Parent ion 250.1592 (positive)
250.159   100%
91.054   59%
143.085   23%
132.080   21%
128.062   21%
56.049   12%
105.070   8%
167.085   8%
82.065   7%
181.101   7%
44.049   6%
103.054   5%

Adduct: [M+H-H2O]+
Formula: C18H21NO
Rdbe: 9
Class: Diphenylmethanes
Smiles: OC(c1ccccc1)(c1ccccc1)C1CCNCC1
Name: Azacyclonol
Instrument: Orbitrap ID-X
Collision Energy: merged NCE 20/30/60
